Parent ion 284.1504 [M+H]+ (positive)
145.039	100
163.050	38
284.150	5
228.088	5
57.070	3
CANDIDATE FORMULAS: C11H22FNO6 (0.0 ppm), C15H17N5O (-0.7 ppm), C10H17F4N5 (+3.9 ppm); 9 CHNOPSFCl formulas within 5 ppm
FORMULA: C15H17N5O
FRAGMENTS: 228.088 C11H10N5O+; 145.039 C8H5N2O+
RDBE: 10
SMILES: CC(C)Cn1cc(NC(=O)c2ncn3ccccc23)cn1
INSTRUMENT: Orbitrap ID-X
COLLISION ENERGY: NCE 30%
